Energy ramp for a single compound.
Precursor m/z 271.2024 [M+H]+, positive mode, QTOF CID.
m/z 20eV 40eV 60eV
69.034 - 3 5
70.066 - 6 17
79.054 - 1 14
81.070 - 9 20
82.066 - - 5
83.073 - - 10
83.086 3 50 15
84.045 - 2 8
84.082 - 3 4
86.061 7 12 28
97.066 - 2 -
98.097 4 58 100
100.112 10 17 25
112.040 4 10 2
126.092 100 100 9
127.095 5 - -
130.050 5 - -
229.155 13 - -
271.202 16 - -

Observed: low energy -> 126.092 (C7H12NO+) base peak; high energy -> 98.097 (C6H12N+) base peak.
What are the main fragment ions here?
229.155 C11H21N2O3+, 126.092 C7H12NO+, 112.040 C5H6NO2+, 100.112 C6H14N+, 98.097 C6H12N+, 86.061 C4H8NO+, 83.086 C6H11+, 83.073 C5H9N+
Which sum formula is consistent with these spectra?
C14H26N2O3
Report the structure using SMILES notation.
O(C(=O)CCCNC(=O)N1CCCCCC1)C(C)C
